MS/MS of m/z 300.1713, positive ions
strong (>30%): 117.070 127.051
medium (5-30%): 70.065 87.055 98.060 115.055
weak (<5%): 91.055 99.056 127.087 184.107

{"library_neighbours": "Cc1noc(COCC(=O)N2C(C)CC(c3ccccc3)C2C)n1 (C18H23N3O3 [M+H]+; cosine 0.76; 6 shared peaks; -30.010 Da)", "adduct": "[M+H]+", "neutral_mass": "299.1634", "formula": "C17H21N3O2", "precursor_ion": "C17H22N3O2+", "fragments": "127.051 C5H7N2O2+, 117.070 C9H9+, 115.055 C9H7+, 87.055 C3H7N2O+, 70.065 C4H8N+", "rdbe": "9", "groups": "amide; imide; tertiary amine; urea; benzene ring", "smiles": "O=C(CN(C1CC1)C1CCc2ccccc21)N1CCNC1=O", "name": "1-{2-[cyclopropyl(2,3-dihydro-1H-inden-1-yl)amino]acetyl}imidazolidin-2-one", "instrument": "Bruker timsTOF Pro 2", "collision_energy": "40 eV", "ccs": "165.8"}
